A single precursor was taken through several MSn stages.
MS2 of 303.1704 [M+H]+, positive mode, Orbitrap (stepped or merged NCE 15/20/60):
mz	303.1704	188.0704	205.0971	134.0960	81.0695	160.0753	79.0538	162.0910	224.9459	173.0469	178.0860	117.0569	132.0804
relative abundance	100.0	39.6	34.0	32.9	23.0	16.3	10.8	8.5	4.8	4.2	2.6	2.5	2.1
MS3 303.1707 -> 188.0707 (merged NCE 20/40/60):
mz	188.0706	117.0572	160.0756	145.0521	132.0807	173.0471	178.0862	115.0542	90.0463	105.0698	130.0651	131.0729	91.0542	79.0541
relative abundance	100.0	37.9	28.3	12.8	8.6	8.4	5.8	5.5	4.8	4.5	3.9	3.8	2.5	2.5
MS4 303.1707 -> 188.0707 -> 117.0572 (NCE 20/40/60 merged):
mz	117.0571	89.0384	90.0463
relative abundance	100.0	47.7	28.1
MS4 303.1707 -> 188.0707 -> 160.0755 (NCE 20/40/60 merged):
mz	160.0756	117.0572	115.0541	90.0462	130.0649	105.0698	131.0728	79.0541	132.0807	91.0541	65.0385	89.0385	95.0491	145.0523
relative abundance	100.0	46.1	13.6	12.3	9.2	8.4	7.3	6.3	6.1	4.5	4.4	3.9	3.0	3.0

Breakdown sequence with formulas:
C17H23N2O3+ -(C6H13NO)-> C11H10NO2+ -(C3H3O2)-> C8H7N+
C17H23N2O3+ -(C6H13NO)-> C11H10NO2+ -(CO)-> C10H10NO+
1. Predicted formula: C17H22N2O3
2. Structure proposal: CC1(C)C(=O)Nc2ccc(C(=O)NC3CCC(O)CC3)cc21
